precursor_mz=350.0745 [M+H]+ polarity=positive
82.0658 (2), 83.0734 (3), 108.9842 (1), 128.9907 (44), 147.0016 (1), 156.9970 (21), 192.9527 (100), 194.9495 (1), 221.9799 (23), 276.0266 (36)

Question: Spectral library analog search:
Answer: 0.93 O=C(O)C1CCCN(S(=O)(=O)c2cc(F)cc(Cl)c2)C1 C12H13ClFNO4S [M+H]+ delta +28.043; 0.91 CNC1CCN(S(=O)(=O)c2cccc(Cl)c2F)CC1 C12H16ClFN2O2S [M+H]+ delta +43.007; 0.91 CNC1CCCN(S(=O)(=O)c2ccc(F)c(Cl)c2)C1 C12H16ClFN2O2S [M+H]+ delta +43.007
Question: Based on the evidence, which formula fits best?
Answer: C13H17ClFN3O3S
Question: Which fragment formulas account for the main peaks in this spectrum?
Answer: 276.0266 C11H12ClFNO2S+, 221.9799 C7H6ClFNO2S+, 192.9527 C6H3ClFO2S+, 128.9907 C6H3ClF+, 83.0734 C5H9N+
Question: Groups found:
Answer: sulfonamide; urea; benzene ring; piperidine; aryl fluoride; aryl chloride
Question: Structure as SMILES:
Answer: CNC(=O)NC1CCCN(S(=O)(=O)c2ccc(F)c(Cl)c2)C1
Question: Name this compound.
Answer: 1-[1-(3-chloro-4-fluorobenzenesulfonyl)piperidin-3-yl]-3-methylurea
Question: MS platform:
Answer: Bruker timsTOF Pro 2
Question: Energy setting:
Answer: 40 eV
Question: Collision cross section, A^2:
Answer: 174.9
